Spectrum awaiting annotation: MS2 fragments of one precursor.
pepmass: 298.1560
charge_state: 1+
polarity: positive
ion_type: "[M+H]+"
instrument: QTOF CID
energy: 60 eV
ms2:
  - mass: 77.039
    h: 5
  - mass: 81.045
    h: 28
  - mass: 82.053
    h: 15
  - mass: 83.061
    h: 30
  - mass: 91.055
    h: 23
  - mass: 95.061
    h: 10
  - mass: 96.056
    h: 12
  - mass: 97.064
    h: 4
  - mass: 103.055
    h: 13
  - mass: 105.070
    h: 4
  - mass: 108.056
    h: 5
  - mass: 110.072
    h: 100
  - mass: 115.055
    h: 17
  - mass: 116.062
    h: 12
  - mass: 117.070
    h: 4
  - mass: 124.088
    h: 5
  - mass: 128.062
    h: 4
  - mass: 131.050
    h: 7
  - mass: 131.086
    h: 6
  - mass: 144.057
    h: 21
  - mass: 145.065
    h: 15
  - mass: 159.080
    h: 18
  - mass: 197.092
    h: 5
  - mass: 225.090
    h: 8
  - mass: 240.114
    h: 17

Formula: C17H19N3O2
Compound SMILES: CCc1ccc2c(CN(C)c3ccn(C)n3)cc(=O)oc2c1
